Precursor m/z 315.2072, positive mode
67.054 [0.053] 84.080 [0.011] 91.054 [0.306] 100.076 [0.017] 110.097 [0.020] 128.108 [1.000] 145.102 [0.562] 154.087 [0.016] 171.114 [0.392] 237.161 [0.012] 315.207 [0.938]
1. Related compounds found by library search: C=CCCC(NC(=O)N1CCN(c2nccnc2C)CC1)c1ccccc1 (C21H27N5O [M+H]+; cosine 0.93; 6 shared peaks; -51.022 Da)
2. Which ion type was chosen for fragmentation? [M+H]+
3. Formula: C19H26N2O2
4. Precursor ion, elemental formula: C19H27N2O2+
5. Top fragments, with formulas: 171.114 C8H15N2O2+; 145.102 C11H13+; 128.108 C7H14NO+; 91.054 C7H7+; 67.054 C5H7+
6. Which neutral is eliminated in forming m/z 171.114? C11H12
7. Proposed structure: O=C(NC(c1ccccc1)C1CCC1)N1CCOC2(CCC2)C1
8. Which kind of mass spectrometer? Bruker timsTOF Pro 2
9. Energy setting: 20 eV
10. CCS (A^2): 176.8
